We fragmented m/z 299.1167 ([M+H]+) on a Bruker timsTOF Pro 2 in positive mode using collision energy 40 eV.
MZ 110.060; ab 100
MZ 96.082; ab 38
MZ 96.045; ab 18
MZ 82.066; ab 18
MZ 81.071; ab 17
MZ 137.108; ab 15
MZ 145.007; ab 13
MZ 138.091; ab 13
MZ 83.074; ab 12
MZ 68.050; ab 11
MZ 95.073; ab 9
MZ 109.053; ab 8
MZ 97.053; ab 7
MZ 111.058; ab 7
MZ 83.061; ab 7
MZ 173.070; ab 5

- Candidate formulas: C12H18N4O3S (-1.8 ppm), C12H15FN4O4 (+5.7 ppm), C7H13F3N8O2 (-6.5 ppm); 36 CHNOPSFCl formulas within 10 ppm
- Which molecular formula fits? C12H18N4O3S
- Annotate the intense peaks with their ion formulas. 145.007 C4H5N2O2S+; 138.091 C8H12NO+; 137.108 C8H13N2+; 110.060 C6H8NO+; 96.082 C6H10N+; 96.045 C5H6NO+; 82.066 C5H8N+; 81.071 C6H9+
- Resolved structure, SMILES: CN1CC2C(CCCN2S(=O)(=O)c2ccnn2C)C1=O
